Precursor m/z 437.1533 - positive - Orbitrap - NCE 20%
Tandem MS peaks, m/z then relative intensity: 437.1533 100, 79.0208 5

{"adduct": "[M+H]+", "formula": "C24H24N2O4S", "groups": "ketone, benzene ring, pyridine, thiophene", "smiles": "CCc1c2c(nc3sc(C(=O)c4ccc5c(c4)OCCO5)c(N)c13)CC(C)(C)CC2=O"}
